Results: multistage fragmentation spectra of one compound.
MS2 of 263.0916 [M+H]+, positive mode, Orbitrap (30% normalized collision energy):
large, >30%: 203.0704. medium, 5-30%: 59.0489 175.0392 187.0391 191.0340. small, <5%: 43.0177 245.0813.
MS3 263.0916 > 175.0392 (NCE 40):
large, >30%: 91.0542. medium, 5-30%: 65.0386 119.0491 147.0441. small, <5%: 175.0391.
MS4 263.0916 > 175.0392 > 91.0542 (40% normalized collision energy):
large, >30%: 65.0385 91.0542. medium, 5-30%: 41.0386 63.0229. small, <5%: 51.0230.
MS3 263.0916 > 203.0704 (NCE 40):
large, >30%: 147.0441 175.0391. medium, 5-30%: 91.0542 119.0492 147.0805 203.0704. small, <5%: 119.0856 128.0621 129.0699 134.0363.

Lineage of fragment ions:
C14H15O5+ -(C4H8O2)-> C10H7O3+
C14H15O5+ -(C2H4O2)-> C12H11O3+
Question: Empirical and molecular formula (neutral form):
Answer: C14H14O5
Question: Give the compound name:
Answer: Khellactone
Question: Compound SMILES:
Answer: CC1(C)Oc2ccc3ccc(=O)oc3c2C(O)C1O
